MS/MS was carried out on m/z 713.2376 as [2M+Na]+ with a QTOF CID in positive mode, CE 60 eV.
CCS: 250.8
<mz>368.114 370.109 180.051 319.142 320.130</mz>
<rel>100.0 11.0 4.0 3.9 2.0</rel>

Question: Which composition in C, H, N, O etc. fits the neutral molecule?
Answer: C18H20ClN3O2
Question: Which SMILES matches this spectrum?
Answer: Cn1cc(Cl)cc1C(=O)N1CCCNC(=O)C1Cc1ccccc1
Question: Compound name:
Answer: 3-benzyl-4-(4-chloro-1-methyl-1H-pyrrole-2-carbonyl)-1,4-diazepan-2-one
